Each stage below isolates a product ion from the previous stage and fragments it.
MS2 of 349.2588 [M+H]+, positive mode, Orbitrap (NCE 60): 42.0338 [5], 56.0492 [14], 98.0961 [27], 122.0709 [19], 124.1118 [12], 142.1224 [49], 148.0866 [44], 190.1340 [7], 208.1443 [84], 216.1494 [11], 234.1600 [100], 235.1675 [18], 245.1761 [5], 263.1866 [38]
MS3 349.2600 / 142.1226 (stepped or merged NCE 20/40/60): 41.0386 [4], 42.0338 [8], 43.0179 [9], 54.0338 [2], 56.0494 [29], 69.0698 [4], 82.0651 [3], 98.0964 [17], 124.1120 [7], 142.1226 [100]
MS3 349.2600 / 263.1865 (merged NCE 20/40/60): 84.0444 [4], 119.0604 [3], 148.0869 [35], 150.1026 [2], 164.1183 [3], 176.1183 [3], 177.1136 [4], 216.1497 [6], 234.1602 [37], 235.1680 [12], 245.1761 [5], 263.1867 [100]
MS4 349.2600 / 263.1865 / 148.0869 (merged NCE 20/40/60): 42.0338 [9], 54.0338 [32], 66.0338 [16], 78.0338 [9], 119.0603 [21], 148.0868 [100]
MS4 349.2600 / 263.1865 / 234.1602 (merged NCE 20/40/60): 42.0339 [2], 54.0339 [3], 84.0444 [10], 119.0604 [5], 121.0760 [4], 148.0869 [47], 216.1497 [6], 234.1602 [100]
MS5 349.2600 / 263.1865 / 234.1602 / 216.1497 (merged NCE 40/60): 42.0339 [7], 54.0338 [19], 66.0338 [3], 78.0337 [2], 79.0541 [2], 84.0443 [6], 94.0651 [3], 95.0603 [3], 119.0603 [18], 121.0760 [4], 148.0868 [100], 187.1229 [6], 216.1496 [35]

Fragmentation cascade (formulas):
C19H33N4O2+, minus C11H17N3O gives C8H16NO+
C19H33N4O2+, minus C5H10O gives C14H23N4O+, minus C6H13NO gives C8H10N3+
C19H33N4O2+, minus C5H10O gives C14H23N4O+, minus CH3N gives C13H20N3O+, minus H2O gives C13H18N3+
Q: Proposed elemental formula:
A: C19H32N4O2
Q: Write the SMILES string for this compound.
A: Cc1cc(N2CCC(C)(O)CC2)nc(C(C)N2CCC(C)(O)CC2)n1
